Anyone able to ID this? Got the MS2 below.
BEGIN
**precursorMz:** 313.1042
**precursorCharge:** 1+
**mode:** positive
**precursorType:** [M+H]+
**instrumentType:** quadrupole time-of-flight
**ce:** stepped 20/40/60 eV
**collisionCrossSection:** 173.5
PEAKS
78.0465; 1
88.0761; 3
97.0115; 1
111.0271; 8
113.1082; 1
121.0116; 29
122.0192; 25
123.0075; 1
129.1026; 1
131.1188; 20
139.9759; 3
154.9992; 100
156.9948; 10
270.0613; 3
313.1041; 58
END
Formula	C14H20N2O2S2
Groups	amide; alcohol; tertiary amine; thioether; piperazine; thiophene
Smiles	c12ccsc1CCSC2C(=O)N1CCN(CCO)CC1
